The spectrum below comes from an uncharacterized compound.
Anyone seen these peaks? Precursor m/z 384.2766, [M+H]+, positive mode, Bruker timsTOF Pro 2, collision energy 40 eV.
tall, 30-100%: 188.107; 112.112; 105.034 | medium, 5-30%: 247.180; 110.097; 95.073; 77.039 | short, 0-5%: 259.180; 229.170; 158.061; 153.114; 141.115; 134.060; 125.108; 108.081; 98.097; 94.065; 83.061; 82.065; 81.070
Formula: C22H33N5O
Smiles: N1(C(=O)c2ccccc2)CCC(N(CCC)Cc2cn(C(C)(C)C)nn2)CC1
